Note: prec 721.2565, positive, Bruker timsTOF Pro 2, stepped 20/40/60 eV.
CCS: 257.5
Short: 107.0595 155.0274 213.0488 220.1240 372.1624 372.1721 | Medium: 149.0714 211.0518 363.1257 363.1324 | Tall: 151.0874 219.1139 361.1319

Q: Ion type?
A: [2M+H]+
Q: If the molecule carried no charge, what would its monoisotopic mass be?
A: 360.1241
Q: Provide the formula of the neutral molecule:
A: C19H21ClN2O3
Q: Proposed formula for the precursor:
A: C38H43Cl2N4O6+
Q: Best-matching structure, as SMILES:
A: CC(=O)Nc1ccc(NC(=O)CCCOc2ccc(Cl)cc2C)cc1
Q: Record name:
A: 4-(4-chloro-2-methylphenoxy)-N-(4-acetamidophenyl)butanamide
